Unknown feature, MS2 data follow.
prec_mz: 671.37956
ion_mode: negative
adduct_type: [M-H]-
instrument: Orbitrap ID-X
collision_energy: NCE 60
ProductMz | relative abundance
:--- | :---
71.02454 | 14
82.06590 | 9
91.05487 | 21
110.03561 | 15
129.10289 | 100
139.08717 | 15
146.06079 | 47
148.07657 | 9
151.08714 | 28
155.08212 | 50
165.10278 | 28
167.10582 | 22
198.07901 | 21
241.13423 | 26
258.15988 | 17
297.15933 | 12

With [M-H]- as the ion type, we get M = 671.37956 + 1.0073 = 672.3868.
Within 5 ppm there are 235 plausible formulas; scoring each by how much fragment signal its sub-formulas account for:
C32H49FN10O5 -0.5 ppm, 100%
C32H57N4O9P +0.8 ppm, 100%
C39H52N4O6 -2.7 ppm, 100%
Result: C39H52N4O6 (-2.7 ppm, RDBE 16). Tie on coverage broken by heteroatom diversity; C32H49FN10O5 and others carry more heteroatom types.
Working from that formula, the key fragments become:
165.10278 C9H13N2O-, loss of C30H38N2O5
155.08212 C7H11N2O2-, loss of C32H40N2O4
151.08714 C8H11N2O-, loss of C31H40N2O5
146.06079 C9H8NO-, loss of C30H43N3O5
129.10289 C6H13N2O-, loss of C33H38N2O5
For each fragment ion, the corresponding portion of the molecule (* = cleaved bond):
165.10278 *NC(Cc1ccccc1)C(N)=O
155.08212 *NC(=O)C(CC(C)C)NC(*)=O
146.06079 *C(Cc1ccccc1)C(N)=O
129.10289 *NC(=O)C(CC(C)C)N*
What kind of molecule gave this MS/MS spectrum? Organic acids and derivatives > Peptidomimetics > Hybrid peptides
The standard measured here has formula C39H52N4O6 and structure CC(C)CC(NC(=O)C(Cc1ccccc1)CC(O)C(Cc1ccccc1)NC(=O)OC(C)(C)C)C(=O)NC(Cc1ccccc1)C(N)=O.
